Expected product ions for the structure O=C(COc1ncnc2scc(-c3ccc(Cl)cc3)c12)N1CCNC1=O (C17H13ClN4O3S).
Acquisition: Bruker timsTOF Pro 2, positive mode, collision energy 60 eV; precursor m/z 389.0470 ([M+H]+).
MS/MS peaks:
# M/Z | height | assignment
99.056 | 21 | C4H7N2O+
127.051 | 69 | C5H7N2O2+
174.012 | 26 | C8H4N3S+
201.023 | 55 | C9H5N4S+
217.983 | 23 | 
219.998 | 36 | 
244.994 | 100 | C12H6ClN2S+
246.998 | 65 | 
